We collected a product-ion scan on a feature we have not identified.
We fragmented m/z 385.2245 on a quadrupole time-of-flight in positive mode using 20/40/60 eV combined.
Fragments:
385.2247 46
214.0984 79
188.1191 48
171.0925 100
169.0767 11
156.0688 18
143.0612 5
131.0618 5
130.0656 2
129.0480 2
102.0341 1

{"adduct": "[M+H]+", "neutral_mass": "384.2161", "precursor_ion": "C21H29N4O3+", "fragments": "214.0984 C12H12N3O+; 188.1191 C11H14N3+; 171.0925 C11H11N2+", "formula": "C21H28N4O3", "rdbe": "10", "groups": "carboxylic acid, urea, benzene ring, imidazole", "smiles": "N(C(=O)NCc1nc2ccccc2n1C1CC1)C(C)C1CC(C(=O)O)C1(C)C"}
